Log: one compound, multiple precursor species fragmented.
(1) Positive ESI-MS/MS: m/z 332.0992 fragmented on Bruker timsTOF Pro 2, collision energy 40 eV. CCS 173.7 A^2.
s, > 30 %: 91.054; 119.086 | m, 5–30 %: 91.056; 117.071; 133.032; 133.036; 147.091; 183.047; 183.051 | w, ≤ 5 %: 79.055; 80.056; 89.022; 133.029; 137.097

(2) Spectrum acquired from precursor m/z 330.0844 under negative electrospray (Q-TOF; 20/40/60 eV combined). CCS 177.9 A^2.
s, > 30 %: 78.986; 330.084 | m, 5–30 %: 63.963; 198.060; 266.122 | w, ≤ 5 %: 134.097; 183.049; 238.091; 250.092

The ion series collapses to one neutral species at 331.0919 from 332.0992 as [M+H]+; 331.0917 from 330.0844 as [M-H]-.
formula: C14H21NO4S2
fragments: from the [M+H]+ precursor, 133.032 C5H9O2S+, 119.086 C9H11+, 117.071 C9H9+, 91.056 C4H11S+, 91.054 C7H7+
smiles: CCCc1ccc(S(=O)(=O)NC2(C)CCS(=O)(=O)C2)cc1
